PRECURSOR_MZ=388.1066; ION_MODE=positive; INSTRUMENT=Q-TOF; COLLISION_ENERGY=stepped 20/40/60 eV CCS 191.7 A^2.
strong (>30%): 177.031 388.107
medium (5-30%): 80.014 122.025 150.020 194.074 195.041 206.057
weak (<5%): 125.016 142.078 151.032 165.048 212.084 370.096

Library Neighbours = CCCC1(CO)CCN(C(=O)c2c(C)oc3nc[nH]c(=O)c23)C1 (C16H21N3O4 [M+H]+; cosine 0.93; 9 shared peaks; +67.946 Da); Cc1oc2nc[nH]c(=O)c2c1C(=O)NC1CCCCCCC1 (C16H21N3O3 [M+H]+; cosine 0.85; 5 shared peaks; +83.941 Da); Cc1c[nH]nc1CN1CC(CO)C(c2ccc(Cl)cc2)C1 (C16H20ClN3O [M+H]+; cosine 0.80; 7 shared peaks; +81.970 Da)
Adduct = [M+H]+
Formula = C19H18ClN3O4
Precursor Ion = C19H19ClN3O4+
Fragments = 370.096 C19H17ClN3O3+; 194.074 C11H13ClN+; 80.014 C4H2NO+
Neutral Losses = H2O (water) to 370.096
Smiles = Cc1oc2nc[nH]c(=O)c2c1C(=O)N1CC(CO)C(c2ccc(Cl)cc2)C1
